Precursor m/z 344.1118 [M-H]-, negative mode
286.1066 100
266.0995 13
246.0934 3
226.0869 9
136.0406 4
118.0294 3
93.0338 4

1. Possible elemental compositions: C16H18F3NO4 (+0.8 ppm), C14H20F5NOS (+1.4 ppm), C15H20FNO7 (-9.6 ppm); 69 CHNOPSFCl formulas within 10 ppm
2. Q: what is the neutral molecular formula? C16H18F3NO4
3. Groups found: carboxylic acid; amide; benzene ring; trifluoromethyl
4. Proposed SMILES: O=C(O)COc1cccc(C(=O)NC2CCCCC2C(F)(F)F)c1
5. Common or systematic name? rac-2-(3-{[(1R,2S)-2-(trifluoromethyl)cyclohexyl]carbamoyl}phenoxy)acetic acid
6. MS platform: Bruker timsTOF Pro 2
7. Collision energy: 40 eV
8. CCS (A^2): 182.7
